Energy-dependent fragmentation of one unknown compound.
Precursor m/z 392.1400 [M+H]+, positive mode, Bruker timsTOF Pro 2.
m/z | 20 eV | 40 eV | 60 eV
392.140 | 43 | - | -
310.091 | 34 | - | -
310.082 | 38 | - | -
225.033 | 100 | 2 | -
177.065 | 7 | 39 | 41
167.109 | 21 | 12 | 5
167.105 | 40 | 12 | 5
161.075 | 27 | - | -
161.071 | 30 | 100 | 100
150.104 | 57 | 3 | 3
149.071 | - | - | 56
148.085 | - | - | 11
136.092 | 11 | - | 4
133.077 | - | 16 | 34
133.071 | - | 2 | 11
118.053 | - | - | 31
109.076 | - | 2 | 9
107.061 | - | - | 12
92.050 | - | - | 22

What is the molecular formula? C17H21N5O4S. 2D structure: Cn1cc(C2OCCC2NS(=O)(=O)c2ccc3c(c2)n(C)c(=O)n3C)cn1.
